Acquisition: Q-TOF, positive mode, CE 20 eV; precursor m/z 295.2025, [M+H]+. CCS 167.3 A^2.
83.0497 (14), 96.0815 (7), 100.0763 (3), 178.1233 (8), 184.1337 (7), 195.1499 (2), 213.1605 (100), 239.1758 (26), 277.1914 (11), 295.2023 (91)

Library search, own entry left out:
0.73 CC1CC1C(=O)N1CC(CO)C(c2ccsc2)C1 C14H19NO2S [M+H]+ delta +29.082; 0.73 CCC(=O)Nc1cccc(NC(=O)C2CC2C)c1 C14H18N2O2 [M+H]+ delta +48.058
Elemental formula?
C16H26N2O3
Which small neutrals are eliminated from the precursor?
H2O (water) to 277.1914
What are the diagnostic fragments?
100.0763 = methylene-morpholinium
Total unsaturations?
5
Elucidated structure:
CCC(=O)N1CCOC2(CCN(C(=O)C3CC3C)CC2)C1
